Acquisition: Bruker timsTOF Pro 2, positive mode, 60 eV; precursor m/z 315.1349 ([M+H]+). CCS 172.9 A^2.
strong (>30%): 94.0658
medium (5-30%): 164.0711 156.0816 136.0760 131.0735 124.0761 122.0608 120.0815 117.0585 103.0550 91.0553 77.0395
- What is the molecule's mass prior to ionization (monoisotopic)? 314.1267
- What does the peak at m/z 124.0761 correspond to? C7H10NO+
- Substructure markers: 77.0395 = phenyl
- Predicted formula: C17H18N2O4
- how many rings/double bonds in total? 10
- Which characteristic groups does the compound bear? carboxylic acid; amide; benzene ring
- Tentative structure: C1CC1c1nc(C)c(C(=O)Nc2cc(C(=O)O)c(C)cc2C)o1
- Identify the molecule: 5-(2-cyclopropyl-4-methyl-1,3-oxazole-5-amido)-2,4-dimethylbenzoic acid
